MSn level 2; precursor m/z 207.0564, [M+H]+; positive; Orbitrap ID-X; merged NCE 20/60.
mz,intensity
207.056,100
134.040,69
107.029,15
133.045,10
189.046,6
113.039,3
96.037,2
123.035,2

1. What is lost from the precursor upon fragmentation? H2O (water) to 189.046
2. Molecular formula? C10H7FN2O2
3. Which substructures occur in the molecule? carboxylic acid, benzene ring, pyrazole, aryl fluoride
4. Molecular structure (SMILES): c1c(-c2ccc(F)cc2)n[nH]c1C(=O)O
